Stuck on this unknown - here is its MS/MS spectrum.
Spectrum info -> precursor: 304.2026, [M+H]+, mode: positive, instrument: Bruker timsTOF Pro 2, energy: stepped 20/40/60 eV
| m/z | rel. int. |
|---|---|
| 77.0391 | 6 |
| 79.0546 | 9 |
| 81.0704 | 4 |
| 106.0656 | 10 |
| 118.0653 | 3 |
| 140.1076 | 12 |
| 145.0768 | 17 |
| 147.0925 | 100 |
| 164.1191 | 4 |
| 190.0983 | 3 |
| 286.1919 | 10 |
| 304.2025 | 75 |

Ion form [M+H]+; neutral M computed as 304.2026 - 1.0073 = 303.1953.
Searched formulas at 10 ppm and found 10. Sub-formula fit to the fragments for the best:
C10H25N9S -0.1 ppm, 19%
C17H25N3O2 +2.1 ppm, 100%
C10H22FN9O +7.2 ppm, 31%
Formula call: C17H25N3O2 | +2.1 ppm | RDBE 7
Major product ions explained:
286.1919 C17H24N3O+, loss of water (H2O)
147.0925 C9H11N2+, loss of C8H15NO2
145.0768 C9H9N2+, loss of C8H17NO2
140.1076 C8H14NO+, loss of C9H12N2O
106.0656 C7H8N+, loss of C10H18N2O2
Matched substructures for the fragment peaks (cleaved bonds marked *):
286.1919 *C1(CC(=O)NC2CCCc3nc(C)ncc32)CCCCC1
147.0925 *C1CCCc2nc(C)ncc21
145.0768 *C1CCCc2nc(C)ncc21
140.1076 *NC(=O)CC1(*)CCCCC1
Confirmed: C1(NC(=O)CC2(O)CCCCC2)CCCc2nc(C)ncc21 (C17H25N3O2).
